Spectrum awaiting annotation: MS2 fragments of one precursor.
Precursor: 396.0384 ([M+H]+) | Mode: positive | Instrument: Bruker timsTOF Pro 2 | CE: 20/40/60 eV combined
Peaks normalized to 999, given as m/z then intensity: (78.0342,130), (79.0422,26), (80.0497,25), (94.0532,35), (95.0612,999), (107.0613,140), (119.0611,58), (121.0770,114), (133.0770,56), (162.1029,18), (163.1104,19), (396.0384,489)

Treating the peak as [M+H]+ leaves a neutral of 396.0384 - 1.0073 = 395.0311 Da.
Allowing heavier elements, C16H18BrN3O2S fits at +2.1 ppm (RDBE 9).
Candidate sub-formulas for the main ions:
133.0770 C8H9N2+, loss of C8H10BrNO2S
121.0770 C7H9N2+, loss of C9H10BrNO2S
119.0611 C7H7N2+, loss of C9H12BrNO2S
107.0613 C6H7N2+, loss of C10H12BrNO2S
95.0612 C5H7N2+, loss of C11H12BrNO2S
94.0532 C5H6N2+, loss of C11H13BrNO2S
78.0342 C5H4N+, loss of C11H15BrN2O2S
Which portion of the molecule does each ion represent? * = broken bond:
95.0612 *N(*)c1ccccn1
94.0532 *N(*)c1ccccn1
78.0342 *c1ccccn1
Assigned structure Cc1cc(S(=O)(=O)N2CCN(c3ccccn3)CC2)ccc1Br; molecular formula C16H18BrN3O2S.
